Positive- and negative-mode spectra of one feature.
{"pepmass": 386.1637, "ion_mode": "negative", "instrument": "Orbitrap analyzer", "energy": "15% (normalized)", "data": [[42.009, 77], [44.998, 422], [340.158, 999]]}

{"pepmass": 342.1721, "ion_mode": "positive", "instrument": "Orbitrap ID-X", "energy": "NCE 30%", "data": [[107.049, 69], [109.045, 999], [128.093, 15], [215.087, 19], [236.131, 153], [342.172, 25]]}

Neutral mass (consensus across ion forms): 341.1655 from 386.1637 as [M+HCOO]-, 341.1648 from 342.1721 as [M+H]+
Formula	C18H20FN5O
Fragments	from the [M+H]+ precursor, 109.045 C7H6F+, 107.049 C7H7O+
Smiles	C(Oc1ccccc1CNc1nnnn1CCC)c1ccc(F)cc1
